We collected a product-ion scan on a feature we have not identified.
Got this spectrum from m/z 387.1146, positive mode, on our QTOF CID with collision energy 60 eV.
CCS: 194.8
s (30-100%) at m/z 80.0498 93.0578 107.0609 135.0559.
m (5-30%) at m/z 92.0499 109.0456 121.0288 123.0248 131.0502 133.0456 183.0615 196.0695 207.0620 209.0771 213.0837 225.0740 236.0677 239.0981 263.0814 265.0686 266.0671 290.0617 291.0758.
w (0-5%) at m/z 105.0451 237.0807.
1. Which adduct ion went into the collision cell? [M+H]+
2. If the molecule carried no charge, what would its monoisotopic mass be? 386.1067
3. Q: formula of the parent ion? C23H16FN2O3+
4. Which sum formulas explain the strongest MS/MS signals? 265.0686 C17H10FO2+, 135.0559 C7H7N2O+, 107.0609 C6H7N2+, 93.0578 C6H7N+, 80.0498 C5H6N+
5. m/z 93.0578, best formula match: C6H7N+
6. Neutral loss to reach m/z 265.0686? C6H6N2O
7. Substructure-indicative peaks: 109.0456 = fluorobenzyl
8. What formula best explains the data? C23H15FN2O3
9. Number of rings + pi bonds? 17
10. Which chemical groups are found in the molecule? lactam, benzene ring, pyridine, aryl fluoride
11. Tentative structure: O=C1c2oc3ccccc3c(=O)c2C(c2ccc(F)cc2)N1Cc1ccncc1
